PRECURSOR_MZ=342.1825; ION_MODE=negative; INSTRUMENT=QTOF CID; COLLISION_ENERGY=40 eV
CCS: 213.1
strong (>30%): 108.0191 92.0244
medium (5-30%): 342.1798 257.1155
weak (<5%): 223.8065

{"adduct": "[M-H]-", "neutral_mass": "343.1896", "formula": "C19H25N3O3", "precursor_ion": "C19H24N3O3-", "groups": "amide; benzene ring; pyrazole", "smiles": "C1(Cn2cc(NC(=O)c3cccc(OCC(C)C)c3)cn2)CCCO1"}
